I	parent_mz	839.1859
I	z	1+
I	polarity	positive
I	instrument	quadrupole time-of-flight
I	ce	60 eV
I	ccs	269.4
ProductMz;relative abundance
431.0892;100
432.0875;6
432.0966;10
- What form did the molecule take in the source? [2M+Na]+
- Which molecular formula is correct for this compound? C21H17ClN4O3
